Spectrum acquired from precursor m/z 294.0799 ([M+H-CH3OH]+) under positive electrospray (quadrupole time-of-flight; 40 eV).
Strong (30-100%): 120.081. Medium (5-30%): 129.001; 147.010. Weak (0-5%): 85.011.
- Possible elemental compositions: C15H19NO5S (+1.4 ppm), C19H11N5O (+7.6 ppm), C14H20N3O2PS (-7.8 ppm), C11H15N7O3S (+9.6 ppm); 58 CHNOPSFCl formulas within 10 ppm
- Assigned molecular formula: C15H19NO5S
- Parent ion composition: C14H16NO4S+
- Fragment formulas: 147.010 C5H7O3S+; 129.001 C5H5O2S+; 120.081 C8H10N+
- Proposed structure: COC(=O)C(c1ccccc1)N(C)C(=O)C1CCS(=O)(=O)C1
